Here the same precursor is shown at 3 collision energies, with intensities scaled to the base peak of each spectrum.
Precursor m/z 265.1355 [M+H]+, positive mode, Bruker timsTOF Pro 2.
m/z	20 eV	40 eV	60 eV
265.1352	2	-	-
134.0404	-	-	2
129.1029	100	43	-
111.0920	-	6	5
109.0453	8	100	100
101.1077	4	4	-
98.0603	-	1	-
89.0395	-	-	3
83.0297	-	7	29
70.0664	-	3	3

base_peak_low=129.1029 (C6H13N2O+); base_peak_high=109.0453 (C7H6F+)
1. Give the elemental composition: C14H17FN2O2
2. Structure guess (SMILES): CN1CCC(N(C)C(=O)Cc2cccc(F)c2)C1=O
3. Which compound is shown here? 2-(3-fluorophenyl)-N-methyl-N-(1-methyl-2-oxopyrrolidin-3-yl)acetamide
